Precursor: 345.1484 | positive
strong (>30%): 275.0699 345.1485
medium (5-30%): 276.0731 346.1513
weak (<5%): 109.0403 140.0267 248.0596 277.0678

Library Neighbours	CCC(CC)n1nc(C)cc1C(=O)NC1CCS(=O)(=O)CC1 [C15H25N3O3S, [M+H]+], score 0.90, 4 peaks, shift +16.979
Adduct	[M+H]+
Formula	C18H21ClN4O
Precursor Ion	C18H22ClN4O+
Smiles	CCC(CC)n1ncc(C(=O)Nc2ccc(CC#N)cc2Cl)c1C
Instrument	Bruker timsTOF Pro 2
Collision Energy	20 eV
Ccs	182.6
